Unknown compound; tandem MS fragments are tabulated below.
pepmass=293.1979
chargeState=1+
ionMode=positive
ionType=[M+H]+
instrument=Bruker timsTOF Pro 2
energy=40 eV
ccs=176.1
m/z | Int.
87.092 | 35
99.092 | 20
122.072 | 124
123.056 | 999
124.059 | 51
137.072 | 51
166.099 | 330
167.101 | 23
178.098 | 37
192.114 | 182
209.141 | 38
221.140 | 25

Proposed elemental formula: C15H24N4O2. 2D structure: CCc1cc(C(=O)N2CCN(C3CCOCC3)CC2)[nH]n1.
